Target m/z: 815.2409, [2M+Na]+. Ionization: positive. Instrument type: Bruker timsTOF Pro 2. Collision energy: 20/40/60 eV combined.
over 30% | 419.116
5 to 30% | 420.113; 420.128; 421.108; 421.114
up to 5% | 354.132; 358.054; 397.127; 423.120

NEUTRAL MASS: 396.1256
FORMULA: C20H20N4O3S
